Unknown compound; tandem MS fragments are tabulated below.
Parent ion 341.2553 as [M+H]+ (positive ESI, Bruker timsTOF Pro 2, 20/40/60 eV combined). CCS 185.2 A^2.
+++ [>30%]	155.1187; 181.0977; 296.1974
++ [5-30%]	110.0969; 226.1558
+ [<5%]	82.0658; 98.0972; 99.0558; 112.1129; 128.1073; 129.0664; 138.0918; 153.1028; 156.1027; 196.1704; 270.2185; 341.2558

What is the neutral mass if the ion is [M+H]+? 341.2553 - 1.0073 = 340.2480 Da.
Filtering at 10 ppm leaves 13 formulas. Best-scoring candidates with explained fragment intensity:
C10H32N10OS -0.3 ppm, 70%
C17H32N4O3 +1.7 ppm, 100%
C12H33ClN8O +4.2 ppm, 66%
C13H28N10O +9.6 ppm, 38%
The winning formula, C17H32N4O3, shows a +1.7 ppm deviation and RDBE 4.
Reading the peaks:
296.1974 C15H26N3O3+, loss of dimethylamine or ethylamine (C2H7N)
226.1558 C11H20N3O2+, loss of C6H13NO
181.0977 C9H13N2O2+, loss of C8H20N2O
155.1187 C8H15N2O+, loss of C9H18N2O2
110.0969 C7H12N+, loss of C10H21N3O3
Compound: 1-(2-{4-[(2,6-dimethylmorpholin-4-yl)methyl]piperidin-1-yl}acetyl)-3-ethylurea. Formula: C17H32N4O3. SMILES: CC1CN(CC2CCN(CC(=O)NC(=O)NCC)CC2)CC(C)O1.
